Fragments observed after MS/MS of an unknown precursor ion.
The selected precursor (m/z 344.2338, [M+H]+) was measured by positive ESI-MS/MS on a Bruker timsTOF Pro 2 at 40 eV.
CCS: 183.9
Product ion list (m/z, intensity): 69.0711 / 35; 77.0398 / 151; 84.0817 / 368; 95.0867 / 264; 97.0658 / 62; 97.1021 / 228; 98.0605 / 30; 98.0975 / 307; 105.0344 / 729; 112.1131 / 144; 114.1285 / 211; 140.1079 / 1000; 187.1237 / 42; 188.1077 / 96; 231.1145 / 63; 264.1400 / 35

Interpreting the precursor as [M+H]+ gives M = 344.2338 - 1.0073, i.e. 343.2265 Da.
Considering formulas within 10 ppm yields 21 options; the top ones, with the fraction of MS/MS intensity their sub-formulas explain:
C20H29N3O2 +1.6 ppm, 99%
C18H34NO3P -3.2 ppm, 76%
C15H30ClN7 +4.1 ppm, 94%
C13H26FN9O +6.1 ppm, 95%
C16H25N9 +9.4 ppm, 76%
Fragment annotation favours C20H29N3O2, with a +1.6 ppm error and RDBE of 8.
Diagnostic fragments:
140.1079 C8H14NO+, loss of C12H16N2O
114.1285 C7H16N+, loss of C13H14N2O2
112.1131 C7H14N+, loss of C13H16N2O2
105.0344 C7H5O+, loss of C13H25N3O; benzoyl
98.0975 C6H12N+, loss of C14H18N2O2
97.1021 C7H13+, loss of C13H17N3O2
95.0867 C7H11+, loss of C13H19N3O2
84.0817 C5H10N+, loss of C15H20N2O2; tetrahydropyridinium (piperidine type)
77.0398 C6H5+, loss of C14H25N3O2; phenyl
What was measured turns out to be CC(C)C1CCCN1C(=O)NC1CCN(C(=O)c2ccccc2)CC1, i.e. C20H29N3O2.
